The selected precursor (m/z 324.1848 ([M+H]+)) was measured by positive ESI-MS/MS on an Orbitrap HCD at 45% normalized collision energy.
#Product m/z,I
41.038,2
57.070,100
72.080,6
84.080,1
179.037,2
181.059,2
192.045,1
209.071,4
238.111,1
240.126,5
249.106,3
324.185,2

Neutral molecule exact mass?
323.1764
Note: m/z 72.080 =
C4H10N+
From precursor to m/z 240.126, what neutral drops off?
C5H8O
Identify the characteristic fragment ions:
57.070 = butyl cation
Determine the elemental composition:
C17H26ClN3O
Structural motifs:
amide; tertiary amine; aniline nitrogen; benzene ring; piperazine; aryl chloride
Any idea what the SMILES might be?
CCN1CCN(c2c(Cl)cccc2NC(=O)C(C)(C)C)CC1
